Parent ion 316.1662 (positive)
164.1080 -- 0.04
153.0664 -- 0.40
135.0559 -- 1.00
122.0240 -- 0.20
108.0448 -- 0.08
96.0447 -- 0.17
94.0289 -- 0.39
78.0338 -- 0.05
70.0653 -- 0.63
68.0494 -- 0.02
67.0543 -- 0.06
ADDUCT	[M+H]+
FORMULA	C17H21N3O3
FRAGMENTS	153.0664 C7H9N2O2+; 135.0559 C7H7N2O+; 122.0240 C6H4NO2+; 94.0289 C5H4NO+; 70.0653 C4H8N+
SMILES	CNC(=O)c1cc(OC2CCN(C(=O)C3CC=CC3)C2)ccn1
INSTRUMENT	Bruker timsTOF Pro 2
COLLISION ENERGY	40 eV
CCS	168.7
